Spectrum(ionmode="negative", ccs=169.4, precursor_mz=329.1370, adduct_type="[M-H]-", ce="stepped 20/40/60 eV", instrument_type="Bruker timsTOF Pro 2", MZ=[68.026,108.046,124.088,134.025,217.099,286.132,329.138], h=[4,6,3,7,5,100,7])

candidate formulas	C15H18N6O3 (+0.7 ppm), C11H22F3N4O2P (+3.1 ppm), C23H19FO (+6.9 ppm), C11H24ClFN4O4 (-8.3 ppm); 52 CHNOPSFCl formulas within 10 ppm
formula	C15H18N6O3
neutral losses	CHNO (isocyanic acid) to 286.132
groups	amide, pyridine, piperidine
smiles	NC(=O)c1ncn(C2CCCN(C(=O)Cc3cncc(O)c3)C2)n1
